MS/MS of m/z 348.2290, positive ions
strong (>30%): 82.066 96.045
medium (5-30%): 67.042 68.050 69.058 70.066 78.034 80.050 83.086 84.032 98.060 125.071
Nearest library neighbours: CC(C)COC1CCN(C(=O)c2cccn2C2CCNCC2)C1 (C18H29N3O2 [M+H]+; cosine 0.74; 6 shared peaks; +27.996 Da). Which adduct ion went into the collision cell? [M+H]+. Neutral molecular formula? C19H29N3O3. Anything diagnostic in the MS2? 70.066 = pyrrolinium (proline/pyrrolidine immonium). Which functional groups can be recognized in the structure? amide, piperidine, pyrrolidine. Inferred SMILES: C=C(C)C(C)(C)C(=O)N1CC2C(C1)C2NC(=O)CC(=O)NCC1CC1. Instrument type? Bruker timsTOF Pro 2. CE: 60 eV. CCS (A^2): 199.2.
